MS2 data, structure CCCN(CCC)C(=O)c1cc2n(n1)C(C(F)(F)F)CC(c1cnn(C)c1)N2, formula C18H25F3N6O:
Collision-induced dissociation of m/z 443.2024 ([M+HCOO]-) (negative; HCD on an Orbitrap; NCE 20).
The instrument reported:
[44.998, 100.0]
[397.197, 9.8] C18H24F3N6O-
